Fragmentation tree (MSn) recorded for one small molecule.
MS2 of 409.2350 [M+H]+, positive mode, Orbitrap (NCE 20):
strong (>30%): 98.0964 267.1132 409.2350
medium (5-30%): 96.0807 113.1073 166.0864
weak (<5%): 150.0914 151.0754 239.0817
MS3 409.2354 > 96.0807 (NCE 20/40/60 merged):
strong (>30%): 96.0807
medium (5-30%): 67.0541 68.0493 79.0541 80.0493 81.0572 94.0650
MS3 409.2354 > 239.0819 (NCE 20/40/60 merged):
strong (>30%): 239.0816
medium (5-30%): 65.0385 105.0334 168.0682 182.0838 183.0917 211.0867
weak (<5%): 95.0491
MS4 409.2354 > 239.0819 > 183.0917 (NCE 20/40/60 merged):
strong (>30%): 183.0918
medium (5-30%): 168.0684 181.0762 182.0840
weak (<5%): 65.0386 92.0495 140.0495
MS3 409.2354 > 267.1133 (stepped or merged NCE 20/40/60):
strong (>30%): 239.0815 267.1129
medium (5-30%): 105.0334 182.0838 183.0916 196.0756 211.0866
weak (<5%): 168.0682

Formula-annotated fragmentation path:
C22H29N6O2+ -(C16H19N5O2)-> C6H10N+
- So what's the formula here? C22H28N6O2
- What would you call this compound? N-{3-ethoxy-4-[(1-phenyl-1H-tetraazol-5-yl)oxy]benzyl}-N-(4-piperidinylmethyl)amine
- Structural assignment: CCOc1cc(CNCC2CCNCC2)ccc1Oc1nnnn1-c1ccccc1
